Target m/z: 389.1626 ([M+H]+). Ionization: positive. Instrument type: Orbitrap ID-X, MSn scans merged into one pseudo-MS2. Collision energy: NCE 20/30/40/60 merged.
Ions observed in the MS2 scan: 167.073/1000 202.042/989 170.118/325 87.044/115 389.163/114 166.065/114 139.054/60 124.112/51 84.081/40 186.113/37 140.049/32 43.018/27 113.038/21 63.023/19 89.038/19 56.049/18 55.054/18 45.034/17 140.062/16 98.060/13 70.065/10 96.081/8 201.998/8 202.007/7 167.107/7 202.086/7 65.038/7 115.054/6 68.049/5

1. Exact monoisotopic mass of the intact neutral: 388.1554
2. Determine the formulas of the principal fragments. 202.042 C12H9ClN+; 170.118 C9H16NO2+; 167.073 C12H9N+
3. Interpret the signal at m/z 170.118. C9H16NO2+
4. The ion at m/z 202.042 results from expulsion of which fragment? C9H17NO3
5. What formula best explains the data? C21H25ClN2O3
6. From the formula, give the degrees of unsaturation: 10
7. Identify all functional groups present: carboxylic acid; tertiary amine; benzene ring; pyridine; piperidine; aryl chloride
8. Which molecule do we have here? Bepotastine
9. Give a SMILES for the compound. O=C(O)CCCN1CCC(OC(c2ccc(Cl)cc2)c2ccccn2)CC1
